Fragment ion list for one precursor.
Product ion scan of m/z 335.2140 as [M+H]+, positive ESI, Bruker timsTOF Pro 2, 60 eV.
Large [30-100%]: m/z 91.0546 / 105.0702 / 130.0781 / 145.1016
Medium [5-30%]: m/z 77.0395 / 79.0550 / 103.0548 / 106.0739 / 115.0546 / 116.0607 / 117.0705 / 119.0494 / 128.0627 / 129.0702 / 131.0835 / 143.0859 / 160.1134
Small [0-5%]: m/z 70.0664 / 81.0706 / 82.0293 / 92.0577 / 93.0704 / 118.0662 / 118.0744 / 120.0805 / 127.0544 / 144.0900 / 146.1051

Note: [M+H]+ assumed; M = 335.2140 - 1.0073 = 334.2067 Da.
Exam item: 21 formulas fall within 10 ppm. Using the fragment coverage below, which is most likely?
C19H27FN2O2 +3.2 ppm, 100%
C19H30N2OS -3.5 ppm, 95%
C22H26N2O +6.6 ppm, 95%
Best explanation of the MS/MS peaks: C19H27FN2O2 (+3.2 ppm, RDBE 7).
Fragments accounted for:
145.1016 C11H13+, loss of C8H15FN2O2
143.0859 C11H11+, loss of C8H17FN2O2
130.0781 C10H10+, loss of C9H18FN2O2
129.0702 C10H9+, loss of C9H19FN2O2
128.0627 C7H9FO+, loss of C12H19N2O
117.0705 C6H10FO+, loss of C13H18N2O
115.0546 C9H7+, loss of C10H21FN2O2
105.0702 C8H9+, loss of C11H19FN2O2
91.0546 C7H7+, loss of C12H21FN2O2; benzyl/tropylium
Fragment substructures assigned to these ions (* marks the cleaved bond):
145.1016 *CCCC(*)c1ccc(C)cc1
143.0859 *CCCC(*)c1ccc(C)cc1
130.0781 *CCC(*)c1ccc(C)cc1
129.0702 *CCC(*)c1ccc(C)cc1
Assigned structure Cc1ccc(C2CCCN2C(=O)NCC2(CF)CCOCC2)cc1; molecular formula C19H27FN2O2.
